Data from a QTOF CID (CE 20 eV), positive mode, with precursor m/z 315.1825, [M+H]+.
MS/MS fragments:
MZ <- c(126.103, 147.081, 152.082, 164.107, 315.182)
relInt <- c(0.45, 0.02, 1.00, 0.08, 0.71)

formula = C17H22N4O2
fragments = 164.107 C10H14NO+, 152.082 C7H10N3O+, 126.103 C6H12N3+
rdbe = 9
smiles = CCc1cc(NC(=O)NC2CCOC2c2ccccc2)n(C)n1
